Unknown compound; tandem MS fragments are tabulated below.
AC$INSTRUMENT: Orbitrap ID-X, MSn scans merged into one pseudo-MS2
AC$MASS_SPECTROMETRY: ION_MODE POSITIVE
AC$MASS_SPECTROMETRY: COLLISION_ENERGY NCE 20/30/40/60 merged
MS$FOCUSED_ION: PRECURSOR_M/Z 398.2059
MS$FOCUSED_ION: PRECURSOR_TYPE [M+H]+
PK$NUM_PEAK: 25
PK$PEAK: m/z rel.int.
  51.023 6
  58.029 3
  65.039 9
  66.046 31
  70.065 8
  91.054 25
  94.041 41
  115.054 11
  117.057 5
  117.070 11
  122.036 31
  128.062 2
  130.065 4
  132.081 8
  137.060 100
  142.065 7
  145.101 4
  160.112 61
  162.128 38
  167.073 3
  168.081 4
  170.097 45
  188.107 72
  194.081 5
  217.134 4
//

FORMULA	C22H27N3O4
SMILES	COc1cc(CNC(=O)N2CCCC2Cc2ccccc2)ccc1OCC(N)=O
